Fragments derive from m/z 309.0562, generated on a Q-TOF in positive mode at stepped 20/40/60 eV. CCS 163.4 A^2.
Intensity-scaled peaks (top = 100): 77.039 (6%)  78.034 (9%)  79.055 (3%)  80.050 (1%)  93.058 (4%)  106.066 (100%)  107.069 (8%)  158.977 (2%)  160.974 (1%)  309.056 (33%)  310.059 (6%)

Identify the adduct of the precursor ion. [M+H]+. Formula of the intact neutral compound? C15H14Cl2N2O. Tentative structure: O=C(Cc1c(Cl)cccc1Cl)NCCc1cccnc1.
